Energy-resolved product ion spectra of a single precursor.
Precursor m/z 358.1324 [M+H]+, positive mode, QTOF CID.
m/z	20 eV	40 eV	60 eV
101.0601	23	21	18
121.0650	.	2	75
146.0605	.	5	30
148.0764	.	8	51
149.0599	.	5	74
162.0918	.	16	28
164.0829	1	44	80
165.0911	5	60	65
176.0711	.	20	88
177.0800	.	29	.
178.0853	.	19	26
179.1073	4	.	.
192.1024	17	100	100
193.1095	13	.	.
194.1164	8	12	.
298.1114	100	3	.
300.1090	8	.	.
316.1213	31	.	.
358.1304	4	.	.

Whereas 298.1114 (C14H20NO4S+) is the most intense fragment under gentle conditions, 192.1024 (C11H14NO2+) prevails under harsh ones.
FORMULA: C16H23NO6S
SMILES: COc1cc2c(cc1OC)CN(S(=O)(=O)CCCOC(C)=O)CC2
